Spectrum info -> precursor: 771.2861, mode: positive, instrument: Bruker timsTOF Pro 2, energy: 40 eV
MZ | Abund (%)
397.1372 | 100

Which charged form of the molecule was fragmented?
[2M+Na]+
So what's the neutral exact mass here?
374.1478
Assigned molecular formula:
C19H22N2O6
Q: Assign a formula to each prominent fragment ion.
397.1372 C19H22N2NaO6+
